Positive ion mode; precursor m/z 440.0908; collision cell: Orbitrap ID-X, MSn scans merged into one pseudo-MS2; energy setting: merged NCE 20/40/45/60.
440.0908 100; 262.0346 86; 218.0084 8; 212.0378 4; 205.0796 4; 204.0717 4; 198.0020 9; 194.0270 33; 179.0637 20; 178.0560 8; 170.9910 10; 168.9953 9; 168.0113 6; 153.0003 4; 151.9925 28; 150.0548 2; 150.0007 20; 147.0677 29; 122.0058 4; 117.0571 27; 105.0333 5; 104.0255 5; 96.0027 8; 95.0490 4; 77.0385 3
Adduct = [M+H]+
Neutral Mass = 439.0836
Formula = C19H19F2N3O3S2
Smiles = Cc1nn(CCNC(=O)c2ccccc2S(=O)(=O)C(F)F)c(C)c1-c1ccsc1
